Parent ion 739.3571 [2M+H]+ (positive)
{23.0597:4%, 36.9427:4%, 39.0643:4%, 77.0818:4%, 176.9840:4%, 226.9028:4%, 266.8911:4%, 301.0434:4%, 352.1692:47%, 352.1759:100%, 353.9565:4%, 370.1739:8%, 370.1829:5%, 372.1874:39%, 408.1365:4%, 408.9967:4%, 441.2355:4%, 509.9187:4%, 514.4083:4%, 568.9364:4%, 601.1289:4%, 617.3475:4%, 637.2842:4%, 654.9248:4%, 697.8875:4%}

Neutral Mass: 369.1752
Formula: C19H25F2NO4
Instrument: Bruker timsTOF Pro 2
Collision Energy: 40 eV
Ccs: 254.4
